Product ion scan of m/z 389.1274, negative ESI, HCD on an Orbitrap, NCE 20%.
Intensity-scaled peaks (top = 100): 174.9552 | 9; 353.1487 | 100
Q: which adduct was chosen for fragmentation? [M+Cl]-
Determine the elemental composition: C20H22N2O4
Which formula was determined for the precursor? C20H22ClN2O4-
Molecule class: Benzene and substituted derivatives / Biphenyls and derivatives
Structure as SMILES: NC(=O)c1cccc(-c2cc(OC(=O)NC3CCCCC3)ccc2O)c1
